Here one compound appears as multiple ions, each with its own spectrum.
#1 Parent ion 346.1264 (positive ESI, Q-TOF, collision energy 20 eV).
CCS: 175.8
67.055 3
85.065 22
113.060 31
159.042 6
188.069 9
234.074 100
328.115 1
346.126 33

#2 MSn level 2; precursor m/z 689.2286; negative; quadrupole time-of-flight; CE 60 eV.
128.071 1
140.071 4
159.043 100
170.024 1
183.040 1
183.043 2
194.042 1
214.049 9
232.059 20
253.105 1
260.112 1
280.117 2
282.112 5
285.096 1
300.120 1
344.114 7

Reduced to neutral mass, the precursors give 345.1191 from 346.1264 as [M+H]+, 345.1179 from 689.2286 as [2M-H]-.
- Formula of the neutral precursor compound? C16H18F3NO4
- Product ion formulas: from the [2M-H]- precursor, 282.112 C15H15F3NO-; 232.059 C10H9F3NO2-; 214.049 C10H7F3NO-; 159.043 C8H6F3-; 140.071 C7H10NO2-
- In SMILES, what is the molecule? O=C(O)CN(Cc1ccc(C(F)(F)F)cc1)C(=O)C1CCCOC1
- Which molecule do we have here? 2-[1-(oxan-3-yl)-N-{[4-(trifluoromethyl)phenyl]methyl}formamido]acetic acid
